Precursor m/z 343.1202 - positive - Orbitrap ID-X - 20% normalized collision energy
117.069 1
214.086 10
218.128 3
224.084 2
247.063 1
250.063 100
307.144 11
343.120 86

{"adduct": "[M+H]+", "formula": "C19H19ClN2O2", "precursor_ion": "C19H20ClN2O2+", "groups": "amide; benzene ring; aryl chloride", "smiles": "O=C(Nc1ccccc1)c1ccc(Cl)c(NC(=O)C2CCCC2)c1"}
